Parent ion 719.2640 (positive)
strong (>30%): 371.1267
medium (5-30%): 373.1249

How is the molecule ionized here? [2M+Na]+. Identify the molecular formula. C15H20N6O2S. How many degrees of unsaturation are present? 9. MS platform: Bruker timsTOF Pro 2. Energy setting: 20 eV. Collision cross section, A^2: 256.2.
